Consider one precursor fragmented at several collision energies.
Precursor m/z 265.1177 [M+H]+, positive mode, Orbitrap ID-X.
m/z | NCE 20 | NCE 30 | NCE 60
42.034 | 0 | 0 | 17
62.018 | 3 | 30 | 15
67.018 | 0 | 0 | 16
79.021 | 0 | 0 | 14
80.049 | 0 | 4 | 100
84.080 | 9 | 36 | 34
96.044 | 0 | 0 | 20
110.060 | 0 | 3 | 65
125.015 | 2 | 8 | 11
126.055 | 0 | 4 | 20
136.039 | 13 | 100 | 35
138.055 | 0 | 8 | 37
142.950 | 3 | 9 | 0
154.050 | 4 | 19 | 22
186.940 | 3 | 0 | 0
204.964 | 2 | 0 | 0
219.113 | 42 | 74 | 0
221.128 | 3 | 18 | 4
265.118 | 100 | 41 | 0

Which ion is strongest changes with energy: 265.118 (C13H17N2O4+) at the low end, 80.049 (C5H6N+) at the high end.
fragments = 221.128 C12H17N2O2+; 219.113 C12H15N2O2+; 154.050 C7H8NO3+; 138.055 C7H8NO2+; 136.039 C7H6NO2+; 126.055 C6H8NO2+; 110.060 C6H8NO+; 96.044 C5H6NO+
formula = C13H16N2O4
smiles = Cn1ccc(C(=O)N2CCCCC2C(=O)O)cc1=O
